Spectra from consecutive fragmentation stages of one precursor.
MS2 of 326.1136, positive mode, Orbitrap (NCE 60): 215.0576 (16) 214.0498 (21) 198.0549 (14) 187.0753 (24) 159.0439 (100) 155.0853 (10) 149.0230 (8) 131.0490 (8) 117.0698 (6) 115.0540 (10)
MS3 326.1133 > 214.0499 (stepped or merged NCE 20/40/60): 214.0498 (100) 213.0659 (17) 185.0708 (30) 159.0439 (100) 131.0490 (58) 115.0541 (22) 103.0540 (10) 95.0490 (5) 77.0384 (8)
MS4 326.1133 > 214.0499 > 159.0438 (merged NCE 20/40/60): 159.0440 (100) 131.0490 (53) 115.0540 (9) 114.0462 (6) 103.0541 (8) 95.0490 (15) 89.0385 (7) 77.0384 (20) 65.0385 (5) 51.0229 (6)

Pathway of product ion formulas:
C17H16N3O4+ -(C5H8N2O)-> C12H8NO3+ -(C2HNO)-> C10H7O2+
- In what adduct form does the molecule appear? [M+H]+
- Composition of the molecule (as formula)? C17H15N3O4
- Structure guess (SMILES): CCOC(=O)c1ccc(-c2ccc(C=NNC(=O)CC#N)o2)cc1
